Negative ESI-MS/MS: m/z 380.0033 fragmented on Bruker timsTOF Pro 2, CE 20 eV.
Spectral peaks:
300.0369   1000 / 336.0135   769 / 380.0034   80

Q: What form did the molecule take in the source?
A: [M-H]-
Q: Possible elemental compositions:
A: C13H16ClNO6S2 (-0.5 ppm), C14H9ClFN5O3S (+1.9 ppm), C15H4FN7O3S (+6.7 ppm), C9H11F3NO10P (+8.7 ppm); 172 CHNOPSFCl formulas within 10 ppm
Q: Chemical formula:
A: C13H16ClNO6S2
Q: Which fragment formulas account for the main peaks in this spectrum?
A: 336.0135 C12H15ClNO4S2-; 300.0369 C12H14NO4S2-
Q: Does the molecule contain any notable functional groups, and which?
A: carboxylic acid; sulfone; sulfonamide; benzene ring; aryl chloride
Q: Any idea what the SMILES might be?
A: C1(CNS(=O)(=O)c2ccc(C(=O)O)c(Cl)c2)CCCS(=O)(=O)C1
